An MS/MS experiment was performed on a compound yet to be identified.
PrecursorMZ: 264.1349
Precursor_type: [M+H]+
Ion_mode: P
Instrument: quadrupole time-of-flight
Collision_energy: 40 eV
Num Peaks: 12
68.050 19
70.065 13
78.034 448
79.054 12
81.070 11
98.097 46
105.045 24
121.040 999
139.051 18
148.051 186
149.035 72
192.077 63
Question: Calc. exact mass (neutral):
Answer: 263.1270
Question: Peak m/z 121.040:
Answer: C6H5N2O+
Question: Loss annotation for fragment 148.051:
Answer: C6H12O2
Question: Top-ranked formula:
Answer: C13H17N3O3
Question: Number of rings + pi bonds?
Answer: 7
Question: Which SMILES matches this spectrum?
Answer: CCC1CN(C(=O)c2ccc(C(N)=O)cn2)CCO1
Question: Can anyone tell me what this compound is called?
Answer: 6-(2-ethylmorpholine-4-carbonyl)pyridine-3-carboxamide
